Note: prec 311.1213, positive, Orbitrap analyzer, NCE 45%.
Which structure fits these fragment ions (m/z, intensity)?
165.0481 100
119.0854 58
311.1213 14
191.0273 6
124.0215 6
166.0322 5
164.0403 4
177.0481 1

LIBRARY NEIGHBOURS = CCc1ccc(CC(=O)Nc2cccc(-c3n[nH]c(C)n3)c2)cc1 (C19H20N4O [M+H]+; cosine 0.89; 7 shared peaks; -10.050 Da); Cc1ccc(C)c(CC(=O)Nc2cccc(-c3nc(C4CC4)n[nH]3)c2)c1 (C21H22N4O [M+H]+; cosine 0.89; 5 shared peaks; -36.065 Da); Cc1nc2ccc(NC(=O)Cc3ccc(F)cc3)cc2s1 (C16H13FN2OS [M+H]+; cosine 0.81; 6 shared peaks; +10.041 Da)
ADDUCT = [M+H]+
CANDIDATE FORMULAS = C18H18N2OS (+0.1 ppm), C10H14N8O4 (+0.7 ppm), C8H16F2N8OS (+1.4 ppm), C16H20FO3P (+2.0 ppm), C15H16F2N2O3 (+3.6 ppm); 18 CHNOPSFCl formulas within 5 ppm
FORMULA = C18H18N2OS
SMILES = c1(NC(=O)Cc2ccc(C)cc2C)ccc2sc(C)nc2c1
